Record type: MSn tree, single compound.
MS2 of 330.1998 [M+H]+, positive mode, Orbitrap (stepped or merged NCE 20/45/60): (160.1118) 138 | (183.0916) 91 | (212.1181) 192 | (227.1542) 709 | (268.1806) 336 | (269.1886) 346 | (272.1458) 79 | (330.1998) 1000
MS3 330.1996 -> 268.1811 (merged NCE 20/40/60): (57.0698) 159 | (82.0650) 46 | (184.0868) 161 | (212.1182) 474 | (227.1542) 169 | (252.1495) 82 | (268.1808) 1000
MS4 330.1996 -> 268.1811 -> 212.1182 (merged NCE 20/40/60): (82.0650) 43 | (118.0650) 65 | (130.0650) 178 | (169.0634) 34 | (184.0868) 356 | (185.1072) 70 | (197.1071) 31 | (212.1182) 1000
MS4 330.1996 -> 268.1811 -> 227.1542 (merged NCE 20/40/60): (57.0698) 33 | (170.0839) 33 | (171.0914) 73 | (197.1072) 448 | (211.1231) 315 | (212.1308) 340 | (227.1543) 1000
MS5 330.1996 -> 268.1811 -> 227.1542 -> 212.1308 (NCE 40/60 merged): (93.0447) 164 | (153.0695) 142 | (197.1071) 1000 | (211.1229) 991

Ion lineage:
C19H28N3S+ -(C2H6S)-> C17H22N3+ -(C4H8)-> C13H14N3+
C19H28N3S+ -(C2H6S)-> C17H22N3+ -(C2H3N)-> C15H19N2+ -(CH3)-> C14H16N2+
1. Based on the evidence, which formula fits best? C19H27N3S
2. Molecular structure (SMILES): CCSC1=NC2(CCNCC2)N=C1c1ccc(C(C)(C)C)cc1
